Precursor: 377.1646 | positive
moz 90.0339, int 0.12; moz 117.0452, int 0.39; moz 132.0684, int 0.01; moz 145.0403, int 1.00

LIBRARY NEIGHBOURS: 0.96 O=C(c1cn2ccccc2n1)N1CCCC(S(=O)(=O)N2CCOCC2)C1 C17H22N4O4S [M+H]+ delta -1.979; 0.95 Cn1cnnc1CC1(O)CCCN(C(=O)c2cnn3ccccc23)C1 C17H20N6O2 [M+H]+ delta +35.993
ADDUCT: [M+H]+
NEUTRAL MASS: 376.1569
FORMULA: C18H24N4O3S
SMILES: n12ccccc1nc(C(=O)N1CCCC(S(=O)(=O)NC3CCCC3)C1)c2
INSTRUMENT: Bruker timsTOF Pro 2
COLLISION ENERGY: 60 eV
CCS: 187.6
